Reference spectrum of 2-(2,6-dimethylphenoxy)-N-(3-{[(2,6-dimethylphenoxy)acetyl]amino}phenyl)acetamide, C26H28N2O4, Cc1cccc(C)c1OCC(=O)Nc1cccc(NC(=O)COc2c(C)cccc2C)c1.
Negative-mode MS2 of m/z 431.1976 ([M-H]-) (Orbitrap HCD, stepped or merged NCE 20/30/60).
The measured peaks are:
# strong (over 30%)
121.0648
# medium (5 to 30%)
373.1903, 251.1171, 431.1961, 315.1848, 270.1119
# weak (up to 5%)
132.0444, 147.0550, 187.0499, 309.1229, 148.0393, 146.0474
